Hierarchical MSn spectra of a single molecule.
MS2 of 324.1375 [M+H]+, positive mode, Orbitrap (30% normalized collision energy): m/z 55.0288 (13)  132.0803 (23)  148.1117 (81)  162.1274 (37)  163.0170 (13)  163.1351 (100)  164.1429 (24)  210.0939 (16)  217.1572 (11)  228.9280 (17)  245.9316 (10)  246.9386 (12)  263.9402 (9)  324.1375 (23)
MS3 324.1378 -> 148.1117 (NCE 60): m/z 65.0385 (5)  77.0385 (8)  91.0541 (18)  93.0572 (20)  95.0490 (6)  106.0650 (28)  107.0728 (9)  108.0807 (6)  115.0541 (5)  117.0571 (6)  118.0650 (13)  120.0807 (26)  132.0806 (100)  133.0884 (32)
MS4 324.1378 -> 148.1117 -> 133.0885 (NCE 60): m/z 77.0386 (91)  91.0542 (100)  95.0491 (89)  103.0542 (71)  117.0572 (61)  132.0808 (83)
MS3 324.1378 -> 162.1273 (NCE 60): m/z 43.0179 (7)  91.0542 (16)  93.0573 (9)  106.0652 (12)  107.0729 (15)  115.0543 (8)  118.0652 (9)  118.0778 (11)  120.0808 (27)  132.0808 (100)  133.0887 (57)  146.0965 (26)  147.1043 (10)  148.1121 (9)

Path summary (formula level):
C15H22N3O3S+ -(C5H8N2O3S)-> C10H14N+ -(CH3)-> C9H11N+
C15H22N3O3S+ -(C4H6N2O3S)-> C11H16N+
formula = C15H21N3O3S
smiles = Cc1onc(N)c1S(=O)(=O)N(C)c1ccc(C(C)(C)C)cc1
